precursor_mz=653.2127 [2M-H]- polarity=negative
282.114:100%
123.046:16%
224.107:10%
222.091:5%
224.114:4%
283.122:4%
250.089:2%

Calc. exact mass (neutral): 327.1107. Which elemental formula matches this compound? C18H17NO5. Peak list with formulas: 282.114 C17H16NO3-, 224.107 C15H14NO-, 123.046 C7H7O2-. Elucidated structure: COc1ccccc1OCC(=O)N1CC(C(=O)O)c2ccccc21. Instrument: Bruker timsTOF Pro 2. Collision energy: 40 eV. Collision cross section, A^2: 241.8.
